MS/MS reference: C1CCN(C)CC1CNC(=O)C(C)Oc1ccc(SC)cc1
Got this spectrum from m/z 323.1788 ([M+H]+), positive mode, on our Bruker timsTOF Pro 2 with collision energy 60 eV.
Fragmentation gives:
68.0498/3% 70.0655/25% 79.0543/4% 80.0499/4% 81.0575/5% 82.0653/11% 84.0811/10% 91.0550/5% 94.0657/4% 96.0815/100% 98.0972/45% 110.0971/25% 112.0763/5% 112.1129/11% 127.1233/4% 183.1500/5%
Collision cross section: 170.4
